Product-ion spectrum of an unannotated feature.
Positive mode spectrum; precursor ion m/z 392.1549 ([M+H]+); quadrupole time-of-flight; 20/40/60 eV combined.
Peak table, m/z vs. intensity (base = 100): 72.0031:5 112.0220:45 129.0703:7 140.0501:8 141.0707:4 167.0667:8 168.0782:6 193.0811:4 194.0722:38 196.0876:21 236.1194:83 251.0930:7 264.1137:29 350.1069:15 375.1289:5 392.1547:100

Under [M+H]+, neutral M equals 392.1549 - 1.0073 = 391.1476 Da.
Searched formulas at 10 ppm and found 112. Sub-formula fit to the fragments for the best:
C18H22FN5O2S -0.5 ppm, 95%
C19H26N3O2PS -1.8 ppm, 95%
C21H27ClNO2P +2.1 ppm, 95%
C21H21N5OS +2.4 ppm, 95%
Candidate C21H21N5OS preferred (+2.4 ppm, RDBE 14); candidates such as C18H22FN5O2S achieve the same coverage only with more heteroatom kinds.
Explained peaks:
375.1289 C21H19N4OS+, loss of ammonia (H3N)
350.1069 C18H16N5OS+, loss of propene (C3H6)
264.1137 C16H14N3O+, loss of C5H8N2S
251.0930 C14H11N4O+, loss of C7H11NS
236.1194 C15H14N3+, loss of C6H8N2OS
196.0876 C12H10N3+, loss of C9H12N2OS
194.0722 C12H8N3+, loss of C9H14N2OS
112.0220 C5H6NS+, loss of C16H16N4O
Record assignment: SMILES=O=C(NCc1nc(C)cs1)c1cc(-c2ccccc2)nc2c1cnn2C(C)C; formula=C21H21N5OS
